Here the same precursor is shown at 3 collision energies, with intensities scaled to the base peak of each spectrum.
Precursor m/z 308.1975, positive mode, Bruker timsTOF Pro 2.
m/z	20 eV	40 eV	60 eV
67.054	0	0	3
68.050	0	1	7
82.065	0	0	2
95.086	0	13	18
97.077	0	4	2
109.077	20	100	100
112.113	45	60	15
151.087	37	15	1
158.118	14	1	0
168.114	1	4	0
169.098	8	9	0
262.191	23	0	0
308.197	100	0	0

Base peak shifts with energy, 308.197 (C16H26N3O3+) first, then 109.077 (C6H9N2+) at the top of the ramp.
{"adduct": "[M+H]+", "fragments": "262.191 C15H24N3O+, 158.118 C8H16NO2+, 151.087 C8H11N2O+, 112.113 C7H14N+, 109.077 C6H9N2+, 95.086 C7H11+", "formula": "C16H25N3O3", "smiles": "Cc1nn(C)cc1CCC(=O)NC1(C(=O)O)CCC(C)CC1"}
